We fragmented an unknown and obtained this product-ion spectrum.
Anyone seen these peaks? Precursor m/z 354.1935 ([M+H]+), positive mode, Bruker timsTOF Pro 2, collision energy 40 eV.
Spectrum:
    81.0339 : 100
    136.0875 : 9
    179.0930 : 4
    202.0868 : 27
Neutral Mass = 353.1852
Precursor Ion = C19H24N5O2+
Fragments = 202.0868 C12H12NO2+, 179.0930 C8H11N4O+, 136.0875 C7H10N3+, 81.0339 C5H5O+
Formula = C19H23N5O2
Rdbe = 11
Groups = amide, furan
Smiles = Cc1cc(C(=O)NCCc2nnc3n2CCC3)c(C)n1Cc1ccco1
